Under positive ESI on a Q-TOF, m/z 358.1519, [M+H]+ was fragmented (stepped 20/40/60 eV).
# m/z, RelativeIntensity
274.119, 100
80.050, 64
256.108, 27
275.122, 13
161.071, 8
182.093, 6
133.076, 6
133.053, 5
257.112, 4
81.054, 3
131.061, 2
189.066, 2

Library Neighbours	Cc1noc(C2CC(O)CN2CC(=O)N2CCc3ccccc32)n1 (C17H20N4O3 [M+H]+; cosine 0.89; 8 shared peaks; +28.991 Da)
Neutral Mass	357.1437
Candidate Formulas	C12H22F3N5O2S (0.0 ppm), C17H19N5O4 (+2.6 ppm), C19H26Cl2FN (+5.6 ppm), C10H24N5O7P (+9.2 ppm); 63 CHNOPSFCl formulas within 10 ppm
Formula	C17H19N5O4
Smiles	Cc1noc(C2CC(O)CN2CC(=O)N2CC(=O)Nc3ccccc32)n1
